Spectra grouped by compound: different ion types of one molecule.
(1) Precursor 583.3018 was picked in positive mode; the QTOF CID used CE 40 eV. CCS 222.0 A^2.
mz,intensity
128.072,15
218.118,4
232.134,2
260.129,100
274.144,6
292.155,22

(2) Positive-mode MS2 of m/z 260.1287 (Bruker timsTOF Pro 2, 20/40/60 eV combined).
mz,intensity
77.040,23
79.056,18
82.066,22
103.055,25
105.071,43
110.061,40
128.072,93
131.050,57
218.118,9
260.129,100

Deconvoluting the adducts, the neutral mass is 291.1473 from 583.3018 as [2M+H]+, 291.1476 from 260.1287 as [M+H-CH3OH]+.
Neutral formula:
C16H21NO4
MS2 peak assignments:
from the [M+H-CH3OH]+ precursor, 131.050 C9H7O+; 128.072 C6H10NO2+; 110.061 C6H8NO+; 105.071 C8H9+; 103.055 C8H7+
Resolved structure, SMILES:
COCc1cccc(CC(=O)N2CCCC2CC(=O)O)c1
What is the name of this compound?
2-(1-{2-[3-(methoxymethyl)phenyl]acetyl}pyrrolidin-2-yl)acetic acid
